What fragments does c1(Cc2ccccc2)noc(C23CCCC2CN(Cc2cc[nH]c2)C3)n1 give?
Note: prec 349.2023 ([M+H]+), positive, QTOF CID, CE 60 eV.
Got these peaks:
pic 77.0388 / 0.06 "C6H5+"
pic 78.0341 / 0.02 "C5H4N+"
pic 79.0542 / 0.08 "C6H7+"
pic 80.0496 / 1.00 "C5H6N+"
pic 81.0700 / 0.21 "C6H9+"
pic 91.0545 / 0.30 "C7H7+"
pic 93.0702 / 0.07 "C7H9+"
pic 110.0965 / 0.28 "C7H12N+"
pic 133.0759 / 0.03 "C8H9N2+"
